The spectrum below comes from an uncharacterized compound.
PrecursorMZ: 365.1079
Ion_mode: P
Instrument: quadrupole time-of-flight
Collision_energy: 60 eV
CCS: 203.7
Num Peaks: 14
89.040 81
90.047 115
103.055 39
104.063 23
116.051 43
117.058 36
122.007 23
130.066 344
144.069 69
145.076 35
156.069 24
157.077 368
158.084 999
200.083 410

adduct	[M+H]+
formula	C19H16N4O2S
smiles	Cc1oc(-c2cccs2)nc1C(=O)NCc1ccc(-n2ccnc2)cc1
